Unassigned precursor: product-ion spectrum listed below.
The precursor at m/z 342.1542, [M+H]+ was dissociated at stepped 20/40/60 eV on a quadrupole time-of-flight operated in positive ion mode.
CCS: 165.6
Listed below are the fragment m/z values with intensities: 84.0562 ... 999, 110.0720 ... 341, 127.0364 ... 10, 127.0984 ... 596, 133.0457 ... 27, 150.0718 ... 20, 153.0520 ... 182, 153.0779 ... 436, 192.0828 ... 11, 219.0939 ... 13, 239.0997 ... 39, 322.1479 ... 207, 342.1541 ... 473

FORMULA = C15H18F3N5O
SMILES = CC(NC(=O)NCCc1ccc(C(F)(F)F)cc1)c1nncn1C
NAME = 3-[1-(4-methyl-4H-1,2,4-triazol-3-yl)ethyl]-1-{2-[4-(trifluoromethyl)phenyl]ethyl}urea
